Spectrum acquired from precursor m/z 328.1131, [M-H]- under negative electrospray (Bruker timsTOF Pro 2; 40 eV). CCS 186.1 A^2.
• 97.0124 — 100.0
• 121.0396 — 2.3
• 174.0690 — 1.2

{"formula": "C17H19N3O2S", "groups": "amide, pyridine, piperidine, thiophene", "smiles": "Cc1ccc(C(=O)NC2CCN(C(=O)c3ccncc3)CC2)s1"}
